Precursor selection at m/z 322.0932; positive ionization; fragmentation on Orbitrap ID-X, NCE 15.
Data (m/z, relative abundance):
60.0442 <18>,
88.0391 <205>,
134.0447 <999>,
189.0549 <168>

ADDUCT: [M+H]+
FORMULA: C15H15NO7
FRAGMENTS: 189.0549 C11H9O3+; 134.0447 C4H8NO4+; 88.0391 C3H6NO2+
SMILES: Cc1cc(=O)oc2c(CN(CC(=O)O)CC(=O)O)c(O)ccc12
NAME: Calcein Blue
